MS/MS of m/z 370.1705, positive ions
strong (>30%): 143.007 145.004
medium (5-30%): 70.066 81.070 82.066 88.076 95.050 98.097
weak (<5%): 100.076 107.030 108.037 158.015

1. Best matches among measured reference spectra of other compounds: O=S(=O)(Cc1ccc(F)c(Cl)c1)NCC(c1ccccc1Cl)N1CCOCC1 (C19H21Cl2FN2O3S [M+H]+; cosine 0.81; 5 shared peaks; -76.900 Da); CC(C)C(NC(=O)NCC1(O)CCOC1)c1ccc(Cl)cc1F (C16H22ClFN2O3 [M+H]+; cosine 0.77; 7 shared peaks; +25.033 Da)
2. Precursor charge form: [M+H]+
3. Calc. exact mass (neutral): 369.1619
4. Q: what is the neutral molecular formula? C18H25ClFN3O2
5. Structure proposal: CC1(N2CCOCC2)CCN(C(=O)NCc2ccc(Cl)cc2F)CC1
6. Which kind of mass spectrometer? Bruker timsTOF Pro 2
7. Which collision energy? 60 eV
8. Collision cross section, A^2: 178.3
